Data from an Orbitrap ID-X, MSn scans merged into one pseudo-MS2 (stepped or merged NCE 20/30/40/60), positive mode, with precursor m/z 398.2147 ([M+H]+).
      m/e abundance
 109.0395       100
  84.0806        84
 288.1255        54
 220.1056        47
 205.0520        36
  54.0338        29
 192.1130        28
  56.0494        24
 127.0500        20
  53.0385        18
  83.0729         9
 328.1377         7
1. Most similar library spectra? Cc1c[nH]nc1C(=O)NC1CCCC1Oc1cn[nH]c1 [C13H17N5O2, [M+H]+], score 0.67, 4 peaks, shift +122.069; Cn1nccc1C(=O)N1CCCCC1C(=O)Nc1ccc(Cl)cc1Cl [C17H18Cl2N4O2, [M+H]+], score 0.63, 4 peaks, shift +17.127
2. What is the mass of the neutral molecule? 397.2089
3. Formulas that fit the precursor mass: C16H27N7O5 (+0.1 ppm), C17H31N7S2 (-2.0 ppm), C19H26F3N5O (-3.8 ppm), C15H32ClN5O5 (-4.5 ppm), C11H28ClF4N9 (-4.6 ppm); 27 CHNOPSFCl formulas within 5 ppm
4. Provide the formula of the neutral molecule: C19H26F3N5O
5. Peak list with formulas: 288.1255 C14H15FN5O+, 220.1056 C9H13F3N3+, 192.1130 C10H14N3O+, 109.0395 C5H5N2O+, 84.0806 C5H10N+, 56.0494 C3H6N+, 54.0338 C3H4N+, 53.0385 C4H5+
6. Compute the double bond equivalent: 8
7. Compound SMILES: CCC(CC)n1nc(C)cc1C(=O)N1CCCC(n2ccc(C(F)(F)F)n2)C1
